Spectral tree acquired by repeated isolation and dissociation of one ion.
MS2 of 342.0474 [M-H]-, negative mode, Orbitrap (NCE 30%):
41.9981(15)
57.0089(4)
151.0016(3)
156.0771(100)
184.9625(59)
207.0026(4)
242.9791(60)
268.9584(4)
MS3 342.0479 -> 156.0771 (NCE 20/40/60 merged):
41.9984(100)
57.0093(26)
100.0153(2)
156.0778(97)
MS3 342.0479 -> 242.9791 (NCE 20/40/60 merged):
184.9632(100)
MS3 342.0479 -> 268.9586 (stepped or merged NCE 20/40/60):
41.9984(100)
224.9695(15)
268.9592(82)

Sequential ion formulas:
C14H14ClFN3O2S- -(C8H4ClFS)-> C6H10N3O2-
{"formula": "C14H15ClFN3O2S", "smiles": "CCCCNC(=O)NNC(=O)c1sc2cc(F)ccc2c1Cl"}
